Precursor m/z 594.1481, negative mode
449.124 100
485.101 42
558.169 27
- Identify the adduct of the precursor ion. [M+Cl]-
- Which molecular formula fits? C30H27ClFN5O3
- Major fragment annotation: 558.169 C30H26ClFN5O3-
- Putative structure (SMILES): CC#CC(=NOCC1COCCN1)c1ccc2ncnc(Nc3ccc(OCc4cccc(F)c4)c(Cl)c3)c2c1
- So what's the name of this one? Epertinib
- MS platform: Orbitrap ID-X
- Which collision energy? NCE 20%
